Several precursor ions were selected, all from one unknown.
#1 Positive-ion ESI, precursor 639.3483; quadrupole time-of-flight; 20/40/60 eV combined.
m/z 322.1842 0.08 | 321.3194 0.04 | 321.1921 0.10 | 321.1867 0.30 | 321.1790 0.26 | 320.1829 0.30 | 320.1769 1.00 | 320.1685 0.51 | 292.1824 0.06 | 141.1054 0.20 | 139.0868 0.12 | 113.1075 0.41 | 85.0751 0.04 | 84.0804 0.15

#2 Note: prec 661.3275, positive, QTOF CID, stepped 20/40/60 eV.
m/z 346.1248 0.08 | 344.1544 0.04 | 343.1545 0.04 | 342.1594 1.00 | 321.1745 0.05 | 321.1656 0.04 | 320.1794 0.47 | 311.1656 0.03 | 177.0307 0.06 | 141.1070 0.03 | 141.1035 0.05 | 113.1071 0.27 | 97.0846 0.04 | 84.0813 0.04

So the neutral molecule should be 319.1705 from 639.3483 as [2M+H]+, 319.1691 from 661.3275 as [2M+Na]+.
{"formula": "C17H22FN3O2", "fragments": "from the [2M+Na]+ precursor, 342.1594 C17H22FN3NaO2+; 141.1035 C7H13N2O+; 113.1071 C6H13N2+; 84.0813 C5H10N+", "smiles": "N1(C2CC2)CCN(C(=O)NCCCc2cccc(F)c2)CC1=O"}
